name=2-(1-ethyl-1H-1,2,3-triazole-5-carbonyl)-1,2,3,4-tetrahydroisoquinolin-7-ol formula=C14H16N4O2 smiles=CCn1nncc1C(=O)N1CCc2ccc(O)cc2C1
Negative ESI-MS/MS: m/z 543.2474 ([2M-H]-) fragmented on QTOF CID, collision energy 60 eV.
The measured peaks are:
LARGE (30-100%):
146.0617	271.1183
MEDIUM (5-30%):
119.0492	145.0534
Ion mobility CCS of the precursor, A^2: 245.4
